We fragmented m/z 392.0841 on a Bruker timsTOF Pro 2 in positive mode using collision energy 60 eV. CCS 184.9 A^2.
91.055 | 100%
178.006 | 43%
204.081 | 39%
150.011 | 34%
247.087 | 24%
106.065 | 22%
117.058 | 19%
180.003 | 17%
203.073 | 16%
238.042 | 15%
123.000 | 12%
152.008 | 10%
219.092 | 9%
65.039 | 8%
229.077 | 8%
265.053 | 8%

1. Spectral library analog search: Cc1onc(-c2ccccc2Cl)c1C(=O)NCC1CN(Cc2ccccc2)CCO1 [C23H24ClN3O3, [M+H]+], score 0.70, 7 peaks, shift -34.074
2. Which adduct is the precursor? [M+H]+
3. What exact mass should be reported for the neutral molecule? 391.0757
4. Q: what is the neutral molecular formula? C18H18ClN3O3S
5. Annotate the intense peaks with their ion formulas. 265.053 C16H10ClN2+, 247.087 C16H11N2O+, 219.092 C15H11N2+, 178.006 C9H5ClNO+, 150.011 C8H5ClN+, 117.058 C8H7N+, 106.065 C7H8N+, 91.055 C7H7+
6. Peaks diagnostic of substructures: 91.055 = benzyl/tropylium
7. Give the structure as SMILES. CN(C)S(=O)(=O)c1cccc(CNC(=O)c2[nH]c3ccccc3c2Cl)c1
